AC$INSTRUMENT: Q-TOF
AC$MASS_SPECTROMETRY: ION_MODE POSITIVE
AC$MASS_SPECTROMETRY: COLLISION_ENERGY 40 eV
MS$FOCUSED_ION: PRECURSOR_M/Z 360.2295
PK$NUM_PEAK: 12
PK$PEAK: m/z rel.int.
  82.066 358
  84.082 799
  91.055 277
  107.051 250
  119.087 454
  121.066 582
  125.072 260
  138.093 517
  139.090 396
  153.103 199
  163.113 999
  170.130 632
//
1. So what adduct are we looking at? [M+H]+
2. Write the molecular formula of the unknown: C20H29N3O3
3. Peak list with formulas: 170.130 C8H16N3O+; 163.113 C11H15O+; 138.093 C8H12NO+; 121.066 C8H9O+; 84.082 C5H10N+
4. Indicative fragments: 91.055 = benzyl/tropylium, 84.082 = tetrahydropyridinium (piperidine type)
5. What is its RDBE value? 8
6. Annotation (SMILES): CC(Oc1cccc(C(C)C)c1)C(=O)N1CCC(N2CCNC2=O)CC1
